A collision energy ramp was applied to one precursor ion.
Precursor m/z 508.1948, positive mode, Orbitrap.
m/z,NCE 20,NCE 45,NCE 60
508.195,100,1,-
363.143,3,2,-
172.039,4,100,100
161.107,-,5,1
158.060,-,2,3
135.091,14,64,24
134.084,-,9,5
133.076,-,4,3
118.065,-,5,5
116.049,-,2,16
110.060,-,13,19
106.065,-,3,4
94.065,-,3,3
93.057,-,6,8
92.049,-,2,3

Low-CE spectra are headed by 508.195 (C27H25F3N5O2+); high-CE spectra are headed by 172.039 (C10H6NO2+).
Adduct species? [M+H]+. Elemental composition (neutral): C27H24F3N5O2. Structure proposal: N1(Cc2ccccn2)CCN(c2ccc(C(F)(F)F)cc2NC(=O)c2ccc(-c3ccncc3)o2)CC1. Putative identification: SPHINX31.
